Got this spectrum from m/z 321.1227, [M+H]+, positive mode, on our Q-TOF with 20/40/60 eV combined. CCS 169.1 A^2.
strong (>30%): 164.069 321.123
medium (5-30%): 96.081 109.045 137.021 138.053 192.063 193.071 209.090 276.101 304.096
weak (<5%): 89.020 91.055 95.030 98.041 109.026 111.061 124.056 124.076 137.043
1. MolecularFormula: C14H16F4N2O2
2. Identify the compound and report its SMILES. c1cc(OCCN2CC(C(N)=O)C(C(F)(F)F)C2)ccc1F
